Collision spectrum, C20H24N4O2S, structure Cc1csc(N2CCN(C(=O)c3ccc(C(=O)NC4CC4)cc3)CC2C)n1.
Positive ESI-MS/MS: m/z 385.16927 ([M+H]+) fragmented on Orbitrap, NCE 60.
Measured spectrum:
160.07541, 100 (C10H10NO+) / 104.02537, 63 / 188.07051, 54 (C11H10NO2+) / 132.02034, 30 / 115.05394, 30 / 133.06455, 23 / 145.05203, 15 (C9H7NO+) / 132.08054, 14 (C9H10N+) / 56.04928, 13 (C3H6N+) / 117.05701, 12 (C8H7N+) / 136.01526, 12 / 105.06960, 8 / 143.04887, 7 (C10H7O+) / 105.03320, 6 (C7H5O+) / 141.04787, 5 (C6H9N2S+) / 133.02811, 3 (C8H5O2+) / 91.05395, 3 (C7H7+) / 130.06497, 2 (C9H8N+) / 142.06491, 2 (C10H8N+) / 158.05981, 2 (C10H8NO+)
